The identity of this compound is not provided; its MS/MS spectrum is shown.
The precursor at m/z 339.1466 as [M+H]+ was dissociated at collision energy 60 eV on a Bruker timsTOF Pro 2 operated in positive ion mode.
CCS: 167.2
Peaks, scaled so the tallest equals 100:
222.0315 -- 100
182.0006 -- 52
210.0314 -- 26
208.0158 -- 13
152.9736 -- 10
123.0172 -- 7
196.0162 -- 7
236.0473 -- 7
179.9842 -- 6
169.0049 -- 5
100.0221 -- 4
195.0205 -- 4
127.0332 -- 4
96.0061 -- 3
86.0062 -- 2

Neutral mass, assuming [M+H]+: 339.1466 - 1.0073 = 338.1393 Da.
Accurate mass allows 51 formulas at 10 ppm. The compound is C13H21F3N4OS (+1.5 ppm, 4 rings plus double bonds).
Key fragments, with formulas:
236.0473 C8H9F3N3S+, loss of C5H13NO
222.0315 C7H7F3N3S+, loss of C6H15NO
210.0314 C6H7F3N3S+, loss of C7H15NO
208.0158 C6H5F3N3S+, loss of C7H17NO
196.0162 C5H5F3N3S+, loss of C8H17NO
182.0006 C4H3F3N3S+, loss of C9H19NO
152.9736 C3F3N2S+, loss of C10H22N2O
Structure: CC(C)(O)CCN1CCCN(c2nnc(C(F)(F)F)s2)CC1 (C13H21F3N4OS).
Similar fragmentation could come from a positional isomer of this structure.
